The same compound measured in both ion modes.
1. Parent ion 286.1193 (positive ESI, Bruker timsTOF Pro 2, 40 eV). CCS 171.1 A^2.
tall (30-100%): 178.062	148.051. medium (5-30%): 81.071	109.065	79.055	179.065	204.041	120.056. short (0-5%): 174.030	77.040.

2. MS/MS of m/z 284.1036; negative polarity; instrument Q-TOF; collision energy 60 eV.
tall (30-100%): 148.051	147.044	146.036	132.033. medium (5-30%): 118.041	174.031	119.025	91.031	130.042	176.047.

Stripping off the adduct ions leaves 285.1120 from 286.1193 as [M+H]+; 285.1109 from 284.1036 as [M-H]-.
formula: C15H15N3O3
fragments: from the [M-H]- precursor, 174.031 C8H4N3O2-, 148.051 C7H6N3O-, 146.036 C7H4N3O-, 132.033 C7H4N2O-, 118.041 C6H4N3-
smiles: O=C(Nc1nc2cc3c(cc2[nH]1)OCO3)C1C2CCCC21
